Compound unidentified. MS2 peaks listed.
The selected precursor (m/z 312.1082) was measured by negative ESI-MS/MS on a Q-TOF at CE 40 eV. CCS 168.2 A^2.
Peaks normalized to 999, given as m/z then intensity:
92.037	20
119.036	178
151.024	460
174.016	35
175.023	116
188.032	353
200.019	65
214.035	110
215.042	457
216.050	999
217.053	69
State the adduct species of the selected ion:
[M-H]-
Which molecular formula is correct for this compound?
C13H14F3N5O
Output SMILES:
Cc1cc(NC2C=CC(CO)C2)n2nc(C(F)(F)F)nc2n1
